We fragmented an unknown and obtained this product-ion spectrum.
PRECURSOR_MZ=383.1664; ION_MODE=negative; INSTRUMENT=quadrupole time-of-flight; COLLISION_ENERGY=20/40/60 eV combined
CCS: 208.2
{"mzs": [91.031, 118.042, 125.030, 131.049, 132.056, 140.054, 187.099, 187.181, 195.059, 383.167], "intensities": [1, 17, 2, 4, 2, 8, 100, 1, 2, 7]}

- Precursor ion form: [M-H]-
- Precursor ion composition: C19H23N6OS-
- For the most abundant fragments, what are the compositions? 187.099 C10H11N4-, 140.054 C7H10NS-, 118.042 C6H4N3-
- What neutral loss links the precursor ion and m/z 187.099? C9H12N2OS
- Assigned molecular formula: C19H24N6OS
- Key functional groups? aniline nitrogen, nitrile, urea, pyridine, piperazine, thiazole
- Give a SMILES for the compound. CC(C)(C)c1csc(CNC(=O)N2CCN(c3ccc(C#N)cn3)CC2)n1
